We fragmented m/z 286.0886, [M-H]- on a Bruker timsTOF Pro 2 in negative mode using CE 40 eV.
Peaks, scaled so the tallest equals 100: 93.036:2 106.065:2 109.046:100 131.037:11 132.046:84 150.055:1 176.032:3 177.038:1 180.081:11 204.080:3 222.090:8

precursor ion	C16H13FNO3-
fragments	222.090 C15H12NO-, 132.046 C8H6NO-, 131.037 C8H5NO-, 109.046 C7H6F-
formula	C16H14FNO3
rdbe	10
groups	carboxylic acid; amide; benzene ring; aryl fluoride
smiles	Cc1cc(C(=O)O)ccc1NC(=O)Cc1ccccc1F
name	4-[2-(2-fluorophenyl)acetamido]-3-methylbenzoic acid
